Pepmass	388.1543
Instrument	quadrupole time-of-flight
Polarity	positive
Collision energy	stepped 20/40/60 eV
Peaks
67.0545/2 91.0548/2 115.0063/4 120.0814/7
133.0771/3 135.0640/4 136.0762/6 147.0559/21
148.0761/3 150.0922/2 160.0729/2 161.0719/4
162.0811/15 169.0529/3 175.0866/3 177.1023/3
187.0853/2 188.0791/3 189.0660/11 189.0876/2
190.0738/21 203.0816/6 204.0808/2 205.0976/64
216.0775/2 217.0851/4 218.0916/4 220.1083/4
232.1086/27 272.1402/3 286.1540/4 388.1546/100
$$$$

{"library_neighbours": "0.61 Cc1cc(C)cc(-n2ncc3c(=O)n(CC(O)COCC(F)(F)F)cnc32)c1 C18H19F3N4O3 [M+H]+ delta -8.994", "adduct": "[M+H]+", "neutral_mass": "387.1462", "formula": "C19H22ClN5O2", "fragments": "286.1540 C16H20N3O2+; 232.1086 C12H14N3O2+; 220.1083 C11H14N3O2+; 205.0976 C11H13N2O2+; 203.0816 C11H11N2O2+; 189.0660 C10H9N2O2+; 120.0814 C8H10N+; 115.0063 C4H4ClN2+", "rdbe": "11", "smiles": "c1c(Cl)cnn1C1CCN(C(=O)c2cc(C(C)C)nc3onc(C)c23)CC1"}
